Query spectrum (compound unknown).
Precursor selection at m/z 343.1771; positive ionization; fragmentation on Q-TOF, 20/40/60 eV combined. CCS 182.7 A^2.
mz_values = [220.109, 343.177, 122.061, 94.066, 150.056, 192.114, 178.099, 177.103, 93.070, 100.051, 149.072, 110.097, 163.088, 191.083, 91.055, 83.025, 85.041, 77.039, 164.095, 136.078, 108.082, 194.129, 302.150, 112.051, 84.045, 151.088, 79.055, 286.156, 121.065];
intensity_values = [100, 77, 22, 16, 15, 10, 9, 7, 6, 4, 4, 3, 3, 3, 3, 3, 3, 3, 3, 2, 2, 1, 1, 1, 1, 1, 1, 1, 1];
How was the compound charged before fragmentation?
[M+H]+
From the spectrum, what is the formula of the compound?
C18H22N4O3
Top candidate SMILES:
Cc1nnc(C23CCCC2CN(C(=O)c2oc(C4CC4)nc2C)C3)o1
